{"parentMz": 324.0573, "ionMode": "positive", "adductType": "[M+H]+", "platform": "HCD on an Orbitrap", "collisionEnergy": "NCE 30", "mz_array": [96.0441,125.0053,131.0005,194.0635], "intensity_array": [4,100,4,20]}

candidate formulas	C14H11ClF5N (0.0 ppm), C14H14ClN3O2S (+1.5 ppm), C17H7F2N3O2 (-1.9 ppm), C10H4F3N9O (+2.9 ppm), C12H10F5N3S (-4.8 ppm); 45 CHNOPSFCl formulas within 5 ppm
formula	C14H14ClN3O2S
smiles	Cc1csc(C(=O)N2CCC(Oc3ncc(Cl)cn3)C2)c1
